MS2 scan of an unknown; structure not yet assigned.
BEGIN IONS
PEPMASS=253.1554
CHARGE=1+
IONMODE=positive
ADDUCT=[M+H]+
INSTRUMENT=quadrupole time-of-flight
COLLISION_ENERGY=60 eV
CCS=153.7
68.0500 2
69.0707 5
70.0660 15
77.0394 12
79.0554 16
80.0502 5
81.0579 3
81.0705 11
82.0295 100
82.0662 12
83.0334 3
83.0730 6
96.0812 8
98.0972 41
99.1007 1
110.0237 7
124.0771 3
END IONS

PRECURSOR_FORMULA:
C13H21N2O3+
Dominant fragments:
98.0972 C6H12N+; 96.0812 C6H10N+; 82.0662 C5H8N+; 82.0295 C4H4NO+; 81.0705 C6H9+; 79.0554 C6H7+; 77.0394 C6H5+; 70.0660 C4H8N+
Determine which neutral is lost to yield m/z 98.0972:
C7H9NO3
Which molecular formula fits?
C13H20N2O3
How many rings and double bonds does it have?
5
Substructures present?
amide, piperidine
Structure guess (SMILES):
C(OCC)C1CCCN(C(=O)Cc2ccon2)C1
